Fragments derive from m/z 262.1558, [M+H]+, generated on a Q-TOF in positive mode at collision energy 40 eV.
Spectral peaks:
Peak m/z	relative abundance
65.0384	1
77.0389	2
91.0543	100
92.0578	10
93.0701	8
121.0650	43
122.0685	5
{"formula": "C14H19N3O2", "smiles": "COc1ccccc1CN(C)C(C)c1nc(C)no1", "name": "[(2-methoxyphenyl)methyl](methyl)[1-(3-methyl-1,2,4-oxadiazol-5-yl)ethyl]amine"}
